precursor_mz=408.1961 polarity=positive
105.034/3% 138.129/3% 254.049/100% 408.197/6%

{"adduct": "[M+H]+", "neutral_mass": "407.1879", "formula": "C20H29N3O4S", "fragments": "254.049 C11H12NO4S+; 138.129 C9H16N+", "smiles": "COc1ccc(C(=O)N2CCC3(CCCN3C)CC2)cc1S(=O)(=O)NC1CC1", "instrument": "Bruker timsTOF Pro 2", "collision_energy": "40 eV", "ccs": "198.1"}
